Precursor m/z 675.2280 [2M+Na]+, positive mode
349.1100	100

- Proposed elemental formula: C17H18N4OS
- Product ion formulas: 349.1100 C17H18N4NaOS+
- Annotation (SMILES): CCn1cc(-c2csc(CN(C)C(=O)c3ccccc3)n2)cn1
- MS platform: Bruker timsTOF Pro 2
- Energy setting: 40 eV
- CCS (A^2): 247.5
